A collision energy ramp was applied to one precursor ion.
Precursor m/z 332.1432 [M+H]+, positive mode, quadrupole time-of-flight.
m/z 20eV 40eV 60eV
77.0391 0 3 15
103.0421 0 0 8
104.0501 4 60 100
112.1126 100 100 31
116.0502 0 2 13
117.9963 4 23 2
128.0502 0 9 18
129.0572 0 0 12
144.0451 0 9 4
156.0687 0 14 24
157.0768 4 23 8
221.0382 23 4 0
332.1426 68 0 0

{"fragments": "221.0382 C10H9N2O2S+; 157.0768 C10H9N2+; 156.0687 C10H8N2+; 117.9963 C3H4NO2S+; 112.1126 C7H14N+; 77.0391 C6H5+", "formula": "C17H21N3O2S", "name": "rac-5-{[(2R,4R)-2,4-dimethylpiperidin-1-yl]sulfonyl}-2-phenylpyrimidine", "smiles": "CC1CCN(S(=O)(=O)c2cnc(-c3ccccc3)nc2)C(C)C1"}
